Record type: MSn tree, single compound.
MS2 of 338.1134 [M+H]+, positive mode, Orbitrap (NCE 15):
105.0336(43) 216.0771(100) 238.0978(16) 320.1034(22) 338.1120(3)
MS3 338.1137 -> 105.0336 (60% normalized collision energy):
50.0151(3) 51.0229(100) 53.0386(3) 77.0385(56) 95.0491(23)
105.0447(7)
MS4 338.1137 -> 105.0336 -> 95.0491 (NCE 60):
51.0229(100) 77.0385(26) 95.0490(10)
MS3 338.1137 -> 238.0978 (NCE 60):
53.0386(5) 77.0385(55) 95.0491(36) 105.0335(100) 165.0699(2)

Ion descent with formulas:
C18H16N3O4+ -(C11H11N3O3)-> C7H5O+
C18H16N3O4+ -(C4H4O3)-> C14H12N3O+
- Suggest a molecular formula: C18H15N3O4
- Elucidated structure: O=C(O)CCC(=O)Nc1ccc2c(cnn2C(=O)c2ccccc2)c1
